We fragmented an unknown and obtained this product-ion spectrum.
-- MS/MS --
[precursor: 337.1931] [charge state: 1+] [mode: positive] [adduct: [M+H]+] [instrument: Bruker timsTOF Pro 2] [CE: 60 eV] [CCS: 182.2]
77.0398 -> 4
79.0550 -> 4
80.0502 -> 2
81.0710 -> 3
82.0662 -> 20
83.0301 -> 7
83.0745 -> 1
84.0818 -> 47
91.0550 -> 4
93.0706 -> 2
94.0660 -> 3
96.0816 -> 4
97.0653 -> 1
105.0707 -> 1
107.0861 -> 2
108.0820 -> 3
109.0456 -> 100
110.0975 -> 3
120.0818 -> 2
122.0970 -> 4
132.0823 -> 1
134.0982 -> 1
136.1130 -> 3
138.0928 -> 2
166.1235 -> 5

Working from [M+H]+: M = 337.1931 - 1.0073 = 336.1858 Da.
Accurate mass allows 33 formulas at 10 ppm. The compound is C18H25FN2O3 (+2.7 ppm, 7 rings plus double bonds).
How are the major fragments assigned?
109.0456 C7H6F+, loss of C11H20N2O3; fluorobenzyl
96.0816 C6H10N+, loss of C12H16FNO3
84.0818 C5H10N+, loss of C13H16FNO3
82.0662 C5H8N+, loss of C13H18FNO3
Which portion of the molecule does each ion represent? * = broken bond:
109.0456 *Cc1ccc(F)cc1
84.0818 *CN1CCCC1*
82.0662 *CN1CCCC1*
It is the C18H25FN2O3 compound drawn as O=C(CN1CCCC1C1COCCC1O)NCc1ccc(F)cc1.
